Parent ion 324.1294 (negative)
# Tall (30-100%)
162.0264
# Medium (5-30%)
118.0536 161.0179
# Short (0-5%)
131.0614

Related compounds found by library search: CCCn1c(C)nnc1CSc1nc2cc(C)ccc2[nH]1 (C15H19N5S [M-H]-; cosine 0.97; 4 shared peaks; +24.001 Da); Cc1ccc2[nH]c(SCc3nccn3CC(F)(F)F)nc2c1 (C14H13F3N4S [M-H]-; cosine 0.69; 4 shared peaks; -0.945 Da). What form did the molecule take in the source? [M-H]-. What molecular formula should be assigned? C17H19N5S. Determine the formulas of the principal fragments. 162.0264 C8H6N2S-, 161.0179 C8H5N2S-, 118.0536 C7H6N2-. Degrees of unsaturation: 11. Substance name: 2-{[(4,5-dicyclopropyl-4H-1,2,4-triazol-3-yl)methyl]sulfanyl}-5-methyl-1H-1,3-benzodiazole. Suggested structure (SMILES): Cc1ccc2[nH]c(SCc3nnc(C4CC4)n3C3CC3)nc2c1. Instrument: Bruker timsTOF Pro 2. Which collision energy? 60 eV. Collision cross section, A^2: 180.4.
